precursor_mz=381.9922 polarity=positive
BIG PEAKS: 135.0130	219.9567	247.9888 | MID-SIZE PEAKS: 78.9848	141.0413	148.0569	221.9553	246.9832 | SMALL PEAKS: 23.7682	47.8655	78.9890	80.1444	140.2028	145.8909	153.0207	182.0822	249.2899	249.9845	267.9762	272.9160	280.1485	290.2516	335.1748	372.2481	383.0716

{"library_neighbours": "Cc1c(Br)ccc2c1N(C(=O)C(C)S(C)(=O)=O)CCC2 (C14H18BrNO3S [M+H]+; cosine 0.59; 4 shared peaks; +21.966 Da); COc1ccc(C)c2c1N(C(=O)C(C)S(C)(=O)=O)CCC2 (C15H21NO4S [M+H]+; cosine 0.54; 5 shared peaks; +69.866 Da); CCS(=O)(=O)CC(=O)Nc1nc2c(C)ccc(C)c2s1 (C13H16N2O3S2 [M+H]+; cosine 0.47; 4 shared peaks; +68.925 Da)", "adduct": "[M+H]+", "formula": "C13H14BrF2NO3S", "groups": "amide, sulfone, benzene ring, aryl fluoride, aryl bromide", "name": "1-(5-bromo-6,8-difluoro-1,2,3,4-tetrahydroquinolin-1-yl)-2-methanesulfonylpropan-1-one", "smiles": "CC(C(=O)N1CCCc2c(Br)c(F)cc(F)c21)S(C)(=O)=O", "instrument": "Bruker timsTOF Pro 2", "collision_energy": "40 eV", "ccs": "167.3"}
